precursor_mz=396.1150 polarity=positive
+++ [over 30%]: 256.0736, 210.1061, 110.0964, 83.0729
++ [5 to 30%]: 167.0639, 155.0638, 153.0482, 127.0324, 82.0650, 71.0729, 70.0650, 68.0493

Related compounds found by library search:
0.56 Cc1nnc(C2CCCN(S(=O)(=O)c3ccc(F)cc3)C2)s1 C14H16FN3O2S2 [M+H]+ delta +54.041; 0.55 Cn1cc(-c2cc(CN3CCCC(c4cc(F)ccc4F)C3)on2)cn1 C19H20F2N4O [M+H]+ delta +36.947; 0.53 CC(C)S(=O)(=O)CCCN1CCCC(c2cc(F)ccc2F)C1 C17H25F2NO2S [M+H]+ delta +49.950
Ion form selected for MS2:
[M+H]+
Which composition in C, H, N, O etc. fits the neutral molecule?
C18H22ClN3O3S
What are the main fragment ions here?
256.0736 C12H15ClNO3+, 210.1061 C10H16N3S+, 167.0639 C8H11N2S+, 153.0482 C7H9N2S+, 127.0324 C5H7N2S+, 110.0964 C7H12N+, 83.0729 C5H9N+, 70.0650 C4H8N+
Assign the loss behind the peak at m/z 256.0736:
C6H8N2S
Translate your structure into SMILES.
c1(Cl)cc(C(=O)OC)ccc1OCCN1CCCC(c2nnc(C)s2)C1
Which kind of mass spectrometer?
Orbitrap ID-X
Which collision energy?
NCE 45%
